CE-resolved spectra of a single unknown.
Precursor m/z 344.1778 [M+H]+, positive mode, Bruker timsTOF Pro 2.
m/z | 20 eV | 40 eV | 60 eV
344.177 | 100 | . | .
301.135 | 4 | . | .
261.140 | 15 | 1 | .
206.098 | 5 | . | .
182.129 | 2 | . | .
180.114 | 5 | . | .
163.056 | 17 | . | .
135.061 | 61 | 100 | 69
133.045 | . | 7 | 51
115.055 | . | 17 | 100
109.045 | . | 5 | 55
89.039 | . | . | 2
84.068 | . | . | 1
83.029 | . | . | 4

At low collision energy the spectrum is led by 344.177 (C19H23FN3O2+); at high energy, 115.055 (C9H7+) takes over.
Write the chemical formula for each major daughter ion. 261.140 C15H18FN2O+, 163.056 C10H8FO+, 135.061 C9H8F+, 133.045 C9H6F+, 115.055 C9H7+, 109.045 C7H6F+. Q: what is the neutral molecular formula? C19H22FN3O2. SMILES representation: Cc1cc(CN2CCN(C(=O)C3(c4ccc(F)cc4)CC3)CC2)no1.
